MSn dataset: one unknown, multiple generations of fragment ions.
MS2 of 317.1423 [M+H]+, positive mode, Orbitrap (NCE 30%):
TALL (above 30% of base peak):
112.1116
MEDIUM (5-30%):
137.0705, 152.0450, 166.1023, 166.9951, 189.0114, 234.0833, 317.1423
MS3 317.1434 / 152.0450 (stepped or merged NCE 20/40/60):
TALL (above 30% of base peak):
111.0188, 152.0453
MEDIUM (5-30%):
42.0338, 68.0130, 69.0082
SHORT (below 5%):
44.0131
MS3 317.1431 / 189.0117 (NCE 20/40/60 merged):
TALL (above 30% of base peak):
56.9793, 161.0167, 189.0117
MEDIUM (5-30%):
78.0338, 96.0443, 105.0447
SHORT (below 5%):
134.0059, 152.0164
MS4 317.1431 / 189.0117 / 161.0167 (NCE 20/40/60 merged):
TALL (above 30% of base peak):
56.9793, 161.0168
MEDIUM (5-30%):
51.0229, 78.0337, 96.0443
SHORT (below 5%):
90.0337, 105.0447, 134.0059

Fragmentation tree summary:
C16H21N4OS+, minus C7H16N2 gives C9H5N2OS+, minus CO gives C8H5N2S+
FORMULA	C16H20N4OS
SMILES	CCN1CCC(NC(=O)c2cnc(-c3ccccn3)s2)CC1
